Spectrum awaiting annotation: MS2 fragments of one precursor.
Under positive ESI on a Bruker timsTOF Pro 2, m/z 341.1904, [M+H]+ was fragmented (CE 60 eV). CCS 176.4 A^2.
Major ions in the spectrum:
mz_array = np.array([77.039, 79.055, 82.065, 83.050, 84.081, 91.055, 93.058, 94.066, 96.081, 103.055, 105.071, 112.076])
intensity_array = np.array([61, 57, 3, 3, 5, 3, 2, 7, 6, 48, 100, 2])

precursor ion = C17H29N2O3S+
formula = C17H28N2O3S
groups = alcohol; secondary amine; sulfonamide; benzene ring; piperidine
smiles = C1CC(CO)(NC(C)C)CCN1S(=O)(=O)c1ccccc1CC
